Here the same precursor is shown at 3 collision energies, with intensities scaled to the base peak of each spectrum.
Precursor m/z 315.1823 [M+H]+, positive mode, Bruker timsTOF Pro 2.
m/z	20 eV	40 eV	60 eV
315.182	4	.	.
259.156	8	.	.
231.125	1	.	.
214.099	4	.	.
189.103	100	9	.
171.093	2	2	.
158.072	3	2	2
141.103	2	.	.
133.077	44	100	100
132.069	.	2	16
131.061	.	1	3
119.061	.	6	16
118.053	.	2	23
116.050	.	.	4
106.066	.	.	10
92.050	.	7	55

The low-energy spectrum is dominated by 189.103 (C11H13N2O+), the high-energy spectrum by 133.077 (C8H9N2+).
- Annotate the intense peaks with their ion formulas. 189.103 C11H13N2O+; 133.077 C8H9N2+; 132.069 C8H8N2+; 119.061 C7H7N2+; 118.053 C7H6N2+; 92.050 C6H6N+
- MolecularFormula: C17H22N4O2
- Please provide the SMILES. c1(C(C)(C)C)nc(CN2CC(C)C(=O)Nc3ccccc32)no1
- Can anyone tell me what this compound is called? 5-[(5-tert-butyl-1,2,4-oxadiazol-3-yl)methyl]-3-methyl-2,3,4,5-tetrahydro-1H-1,5-benzodiazepin-2-one
